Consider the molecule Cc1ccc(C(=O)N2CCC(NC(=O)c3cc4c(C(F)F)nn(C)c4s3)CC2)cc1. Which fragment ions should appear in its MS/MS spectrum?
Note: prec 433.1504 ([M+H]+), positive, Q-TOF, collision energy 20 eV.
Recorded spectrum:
• 433.1512;1000
• 413.1454;215
• 297.0983;53
• 245.1284;55
• 215.0094;91
• 202.1233;38
• 201.1393;32
• 119.0500;842
• 91.0548;28
• 84.0813;23
CCS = 211.1
